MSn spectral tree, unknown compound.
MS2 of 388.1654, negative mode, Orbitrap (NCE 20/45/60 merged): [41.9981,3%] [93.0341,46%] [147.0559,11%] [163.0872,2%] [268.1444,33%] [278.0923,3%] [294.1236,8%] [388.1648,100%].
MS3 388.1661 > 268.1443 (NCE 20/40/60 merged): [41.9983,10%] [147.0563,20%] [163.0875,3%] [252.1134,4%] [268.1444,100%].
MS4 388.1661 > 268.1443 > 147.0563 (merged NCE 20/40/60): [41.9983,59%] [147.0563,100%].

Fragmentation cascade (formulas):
C23H22N3O3- -(C7H4O2)-> C16H18N3O- -(C8H11N)-> C8H7N2O-
Fragmented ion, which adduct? [M-H]-. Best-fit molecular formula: C23H23N3O3. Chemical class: Benzene and substituted derivatives / Anilides. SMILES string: Cc1ccc(NC(=O)c2cccc(N(C)C)c2)cc1NC(=O)c1ccc(O)cc1.
